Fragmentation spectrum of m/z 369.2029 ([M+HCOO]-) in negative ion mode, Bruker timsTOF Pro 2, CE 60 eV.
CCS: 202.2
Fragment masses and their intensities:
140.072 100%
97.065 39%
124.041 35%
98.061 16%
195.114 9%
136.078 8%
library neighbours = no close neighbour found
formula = C17H28N2O4
fragments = 140.072 C7H10NO2-; 124.041 C6H6NO2-; 97.065 C6H9O-
rdbe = 5
smiles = CCOC(=O)CC(C)(C)CC(=O)NC1CCC(=O)NC1C1CC1
